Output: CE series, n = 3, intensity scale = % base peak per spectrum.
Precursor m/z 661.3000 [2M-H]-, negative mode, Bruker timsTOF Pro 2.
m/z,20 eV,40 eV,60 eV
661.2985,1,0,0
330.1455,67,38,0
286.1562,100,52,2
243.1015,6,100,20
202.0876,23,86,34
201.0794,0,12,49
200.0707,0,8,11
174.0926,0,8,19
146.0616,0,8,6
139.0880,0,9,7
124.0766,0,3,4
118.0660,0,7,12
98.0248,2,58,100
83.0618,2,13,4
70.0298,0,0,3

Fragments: 330.1455 C17H20N3O4-, 286.1562 C16H20N3O2-, 202.0876 C12H12NO2-, 200.0707 C12H10NO2-, 174.0926 C11H12NO-, 118.0660 C8H8N-, 83.0618 C4H7N2-
Formula: C17H21N3O4
Smiles: CC(C)c1noc(CCC(=O)Nc2ccc(C(C)C(=O)O)cc2)n1
